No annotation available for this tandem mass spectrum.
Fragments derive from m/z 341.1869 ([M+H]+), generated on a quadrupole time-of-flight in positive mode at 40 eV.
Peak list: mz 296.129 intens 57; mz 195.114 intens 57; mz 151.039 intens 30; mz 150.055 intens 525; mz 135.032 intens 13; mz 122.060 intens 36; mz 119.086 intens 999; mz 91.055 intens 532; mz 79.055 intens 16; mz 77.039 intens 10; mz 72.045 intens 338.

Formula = C20H24N2O3
Smiles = COc1cc(C(=O)N(C)C)ccc1NC(=O)C(C)(C)c1ccccc1
